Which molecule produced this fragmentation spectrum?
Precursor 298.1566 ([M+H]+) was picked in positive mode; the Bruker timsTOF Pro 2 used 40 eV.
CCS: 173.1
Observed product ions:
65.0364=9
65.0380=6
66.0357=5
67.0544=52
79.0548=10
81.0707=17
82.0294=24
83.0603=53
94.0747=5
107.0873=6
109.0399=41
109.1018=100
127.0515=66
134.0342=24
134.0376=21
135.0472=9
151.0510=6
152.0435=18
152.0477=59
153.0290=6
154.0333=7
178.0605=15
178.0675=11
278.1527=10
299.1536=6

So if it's [M+H]+, the molecule itself is 298.1566 - 1.0073 = 297.1493 Da.
Filtering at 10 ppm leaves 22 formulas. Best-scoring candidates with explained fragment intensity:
C14H20FN3O3 +1.5 ppm, 92%
C9H21ClFN7O +4.4 ppm, 73%
C17H19N3O2 +5.4 ppm, 87%
C14H23N3O2S -6.0 ppm, 88%
Peak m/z 278.1527 is consistent with C14H20N3O3+, a subformula of C14H20FN3O3 but not of C14H23N3O2S.
Fragment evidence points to C14H20FN3O3; deviation +1.5 ppm, 6 rings plus double bonds.
Working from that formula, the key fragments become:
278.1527 C14H20N3O3+, loss of hydrogen fluoride (FH)
178.0605 C8H8N3O2+, loss of C6H13FO
153.0290 C6H5N2O3+, loss of C8H16FN
134.0342 C6H4N3O+, loss of C8H17FO2
109.1018 C8H13+, loss of C6H8FN3O3
109.0399 C5H5N2O+, loss of C9H16FNO2
83.0603 C4H7N2+, loss of C10H14FNO3
81.0707 C6H9+, loss of C8H12FN3O3
67.0544 C5H7+, loss of C9H14FN3O3
Assign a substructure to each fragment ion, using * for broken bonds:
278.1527 *C1CCC(C(C)NC(=O)c2c(C(=O)O)cnn2C)CC1
178.0605 *C(=O)c1cnn(C)c1C(=O)NC(*)C
153.0290 *C(=O)c1c(C(=O)O)cnn1C
109.1018 *C1CCC(C(*)C)CC1
With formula C14H20FN3O3, the structure that explains the spectrum is CC(NC(=O)c1c(C(=O)O)cnn1C)C1CCC(F)CC1.
